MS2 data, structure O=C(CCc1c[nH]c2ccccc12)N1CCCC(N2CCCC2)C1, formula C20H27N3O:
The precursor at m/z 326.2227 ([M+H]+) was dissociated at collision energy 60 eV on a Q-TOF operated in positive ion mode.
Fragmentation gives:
* {130.0657, 999} [C9H8N+]
* {84.0810, 636} [C5H10N+]
* {103.0542, 52}
* {126.0920, 44} [C7H12NO+]
* {77.0384, 36} [C6H5+]
